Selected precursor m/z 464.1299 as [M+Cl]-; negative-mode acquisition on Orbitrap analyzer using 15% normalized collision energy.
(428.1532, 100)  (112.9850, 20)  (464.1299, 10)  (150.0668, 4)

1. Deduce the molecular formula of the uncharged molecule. C24H20FN5O2
2. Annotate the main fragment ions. 428.1532 C24H19FN5O2-, 150.0668 C7H8N3O-
3. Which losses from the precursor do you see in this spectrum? ClH (hydrogen chloride) to 428.1532
4. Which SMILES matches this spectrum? O=C(Cc1cn(-c2ccccc2)nc1-c1ccc(F)cc1)NCC(=O)Nc1cccnc1
